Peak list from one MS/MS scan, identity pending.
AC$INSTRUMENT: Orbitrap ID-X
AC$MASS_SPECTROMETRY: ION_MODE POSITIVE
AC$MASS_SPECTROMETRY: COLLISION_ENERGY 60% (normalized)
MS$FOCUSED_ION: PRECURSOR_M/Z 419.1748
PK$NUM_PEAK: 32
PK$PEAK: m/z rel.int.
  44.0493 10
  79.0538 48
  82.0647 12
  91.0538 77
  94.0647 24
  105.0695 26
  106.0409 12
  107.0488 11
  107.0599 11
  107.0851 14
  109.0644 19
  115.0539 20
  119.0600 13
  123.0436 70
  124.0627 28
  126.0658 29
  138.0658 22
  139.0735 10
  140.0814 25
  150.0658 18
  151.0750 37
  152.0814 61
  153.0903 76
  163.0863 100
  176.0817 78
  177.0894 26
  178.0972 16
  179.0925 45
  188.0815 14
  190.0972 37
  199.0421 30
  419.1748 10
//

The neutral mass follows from [M+H]+ as 419.1748 - 1.0073 = 418.1675 Da.
77 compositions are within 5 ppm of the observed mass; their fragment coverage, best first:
C20H26N4O4S +0.1 ppm, 100%
C18H20F2N8O2 -0.5 ppm, 100%
C13H26N10O2S2 -1.5 ppm, 100%
Fragments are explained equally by C20H26N4O4S and C18H20F2N8O2; identified formula C20H26N4O4S (+0.1 ppm, RDBE 10).
Annotated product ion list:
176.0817 C9H10N3O+, loss of C11H17NO3S
163.0863 C9H11N2O+, loss of C11H16N2O3S
152.0814 C7H10N3O+, loss of C13H17NO3S
91.0538 C7H7+, loss of C13H20N4O4S
79.0538 C6H7+, loss of C14H20N4O4S
Matched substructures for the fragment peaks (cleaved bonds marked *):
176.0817 *C1CN(c2nccc(OC)n2)CC1*
152.0814 *CN(C*)c1nccc(OC)n1
91.0538 *c1ccc(*)c(C)c1
Output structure CCOc1ccc(S(=O)(=O)N2CC3CN(c4nccc(OC)n4)CC3C2)cc1C, formula C20H26N4O4S.
Stereochemistry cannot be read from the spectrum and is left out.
